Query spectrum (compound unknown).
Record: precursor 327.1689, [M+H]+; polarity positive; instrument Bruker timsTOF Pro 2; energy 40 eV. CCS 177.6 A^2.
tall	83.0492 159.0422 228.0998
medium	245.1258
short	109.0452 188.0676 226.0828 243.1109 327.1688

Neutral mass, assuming [M+H]+: 327.1689 - 1.0073 = 326.1616 Da.
Elemental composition C17H21F3N2O (+3.1 ppm, RDBE 7), picked from 39 formulas within 10 ppm.
How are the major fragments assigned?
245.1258 C12H16F3N2+, loss of C5H6O
228.0998 C12H13F3N+, loss of C5H9NO
159.0422 C8H6F3+, loss of C9H16N2O
109.0452 C7H6F+, loss of C10H16F2N2O
83.0492 C5H7O+, loss of C12H15F3N2
Identified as CC1CC1C(=O)NC1CCN(Cc2ccc(C(F)(F)F)cc2)C1 (molecular formula C17H21F3N2O).
Record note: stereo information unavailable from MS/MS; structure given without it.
